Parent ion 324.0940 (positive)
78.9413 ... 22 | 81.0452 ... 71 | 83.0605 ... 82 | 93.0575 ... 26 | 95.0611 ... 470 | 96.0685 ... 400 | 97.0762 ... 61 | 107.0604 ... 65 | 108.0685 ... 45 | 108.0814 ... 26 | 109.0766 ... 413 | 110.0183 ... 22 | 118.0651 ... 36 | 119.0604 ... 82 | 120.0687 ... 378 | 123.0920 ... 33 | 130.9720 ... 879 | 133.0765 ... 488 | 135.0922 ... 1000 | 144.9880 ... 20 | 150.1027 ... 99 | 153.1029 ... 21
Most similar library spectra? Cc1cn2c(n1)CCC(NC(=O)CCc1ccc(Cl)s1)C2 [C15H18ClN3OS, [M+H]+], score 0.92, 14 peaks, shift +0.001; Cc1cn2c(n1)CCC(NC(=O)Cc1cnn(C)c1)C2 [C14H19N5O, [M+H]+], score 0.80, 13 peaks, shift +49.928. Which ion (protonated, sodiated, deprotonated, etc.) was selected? [M+H]+. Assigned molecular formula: C15H18ClN3OS. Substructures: amide; thiophene; imidazole; aryl chloride. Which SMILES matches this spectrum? Cc1cn2c(n1)CCC(NC(=O)CCc1cc(Cl)cs1)C2. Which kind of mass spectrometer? Bruker timsTOF Pro 2. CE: 60 eV. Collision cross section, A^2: 163.9.
